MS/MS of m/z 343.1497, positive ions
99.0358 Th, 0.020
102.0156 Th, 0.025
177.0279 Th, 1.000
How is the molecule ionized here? [M+H]+
Which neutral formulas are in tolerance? C14H17F3N6O (+2.4 ppm), C13H27FN2O3S2 (-6.7 ppm), C9H20F2N8O2S (+7.7 ppm); 62 CHNOPSFCl formulas within 10 ppm
Predicted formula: C14H17F3N6O
Which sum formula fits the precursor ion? C14H18F3N6O+
Which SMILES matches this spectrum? N1(C(=O)c2cc(C(F)(F)F)n(C)n2)CCn2c(nnc2C(C)C)C1
Instrument: Bruker timsTOF Pro 2
CE: 60 eV
Collision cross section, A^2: 180.0
